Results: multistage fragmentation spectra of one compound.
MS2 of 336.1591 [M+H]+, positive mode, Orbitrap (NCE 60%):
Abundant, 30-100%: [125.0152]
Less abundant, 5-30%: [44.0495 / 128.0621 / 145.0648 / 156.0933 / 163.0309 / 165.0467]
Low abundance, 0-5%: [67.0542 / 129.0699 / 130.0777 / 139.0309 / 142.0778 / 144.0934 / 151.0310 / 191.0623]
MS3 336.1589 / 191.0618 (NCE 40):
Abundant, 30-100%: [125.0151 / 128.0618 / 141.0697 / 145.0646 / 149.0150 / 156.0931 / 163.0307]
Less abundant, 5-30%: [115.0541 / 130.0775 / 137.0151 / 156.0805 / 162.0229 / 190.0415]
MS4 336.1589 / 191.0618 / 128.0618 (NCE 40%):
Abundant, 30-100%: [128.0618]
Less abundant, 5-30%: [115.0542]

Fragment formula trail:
C16H23ClN5O+, minus C4H11N5O gives C12H12Cl+, minus C2H4Cl gives C10H8+
1. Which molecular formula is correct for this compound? C16H22ClN5O
2. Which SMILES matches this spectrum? CC(NCC1(c2ccc(Cl)cc2)CCOCC1)c1nnnn1C
